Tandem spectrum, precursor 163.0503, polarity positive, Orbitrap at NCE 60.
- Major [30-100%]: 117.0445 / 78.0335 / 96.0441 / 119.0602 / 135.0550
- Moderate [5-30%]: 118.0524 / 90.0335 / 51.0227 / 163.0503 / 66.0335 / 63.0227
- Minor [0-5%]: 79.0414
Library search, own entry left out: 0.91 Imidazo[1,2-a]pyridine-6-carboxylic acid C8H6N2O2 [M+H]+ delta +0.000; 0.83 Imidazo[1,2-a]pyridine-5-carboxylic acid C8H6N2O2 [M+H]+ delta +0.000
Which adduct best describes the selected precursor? [M+H]+
Calc. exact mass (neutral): 162.0429
Which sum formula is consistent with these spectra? C8H6N2O2
Give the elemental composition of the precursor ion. C8H7N2O2+
Identify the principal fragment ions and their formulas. 135.0550 C7H7N2O+, 119.0602 C7H7N2+, 118.0524 C7H6N2+, 117.0445 C7H5N2+
Name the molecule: Imidazo[1,2-a]pyridine-7-carboxylic acid
Molecular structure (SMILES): O=C(O)c1ccn2ccnc2c1
